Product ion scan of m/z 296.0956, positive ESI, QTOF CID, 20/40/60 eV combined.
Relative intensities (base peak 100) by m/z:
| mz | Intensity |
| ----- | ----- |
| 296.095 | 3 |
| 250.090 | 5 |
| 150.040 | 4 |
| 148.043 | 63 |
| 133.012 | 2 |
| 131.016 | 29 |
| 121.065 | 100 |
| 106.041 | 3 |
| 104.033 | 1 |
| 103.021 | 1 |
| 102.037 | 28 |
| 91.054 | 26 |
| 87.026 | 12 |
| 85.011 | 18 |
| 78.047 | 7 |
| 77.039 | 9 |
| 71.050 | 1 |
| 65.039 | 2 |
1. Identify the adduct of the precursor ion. [M+H]+
2. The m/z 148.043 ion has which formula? C5H10NO2S+
3. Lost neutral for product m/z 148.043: C9H8O2
4. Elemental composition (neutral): C14H17NO4S
5. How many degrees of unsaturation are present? 7
6. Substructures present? carboxylic acid, amide, methoxy, thioether, benzene ring
7. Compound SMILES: COc1cccc(CC(=O)NC2(C(=O)O)CCSC2)c1
